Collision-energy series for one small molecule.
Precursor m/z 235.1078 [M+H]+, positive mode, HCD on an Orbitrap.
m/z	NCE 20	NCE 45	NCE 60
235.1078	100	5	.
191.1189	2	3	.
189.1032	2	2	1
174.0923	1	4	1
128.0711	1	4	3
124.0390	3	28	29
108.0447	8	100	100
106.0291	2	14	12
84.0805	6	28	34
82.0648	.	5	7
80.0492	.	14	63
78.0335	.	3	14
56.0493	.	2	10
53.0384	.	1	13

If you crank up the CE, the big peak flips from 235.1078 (C12H15N2O3+) to 108.0447 (C6H6NO+).
Fragments	124.0390 C6H6NO2+; 108.0447 C6H6NO+; 106.0291 C6H4NO+; 84.0805 C5H10N+; 80.0492 C5H6N+; 78.0335 C5H4N+; 56.0493 C3H6N+; 53.0384 C4H5+
Formula	C12H14N2O3
Smiles	C1(C(=O)O)CCCCN1C(=O)c1cccnc1
